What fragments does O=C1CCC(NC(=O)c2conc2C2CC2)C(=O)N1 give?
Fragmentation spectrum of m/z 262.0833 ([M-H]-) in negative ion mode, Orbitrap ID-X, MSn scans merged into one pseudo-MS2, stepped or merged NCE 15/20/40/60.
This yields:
major: 195.0408, 152.0352, 127.0511 [C5H7N2O2-], 110.0248 [C5H4NO2-], 109.0409 [C5H5N2O-], 108.0456 [C6H6NO-], 82.0298 [C4H4NO-], 41.9983 [CNO-] | moderate: 262.0828 [C12H12N3O4-], 124.0405 [C6H6NO2-], 52.0191 [C3H2N-], 41.0031 [C2HO-]
